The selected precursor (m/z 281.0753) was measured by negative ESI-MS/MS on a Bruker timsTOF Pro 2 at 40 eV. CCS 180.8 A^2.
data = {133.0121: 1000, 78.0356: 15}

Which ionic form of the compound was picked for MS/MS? [M-H]-
Monoisotopic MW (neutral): 282.0827
Formula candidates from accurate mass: C16H14N2OS (-0.4 ppm), C10H13F3N2O4 (-0.6 ppm), C5H14ClF3N6O2 (+2.4 ppm), C8H15FN4O4S (+9.8 ppm); 36 CHNOPSFCl formulas within 10 ppm
From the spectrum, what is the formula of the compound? C16H14N2OS
Major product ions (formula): 133.0121 C8H5S-
Structural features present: amide; benzene ring; pyridine; thiophene
Give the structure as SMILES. N(C(=O)c1csc2ccccc12)C(C)c1ccncc1
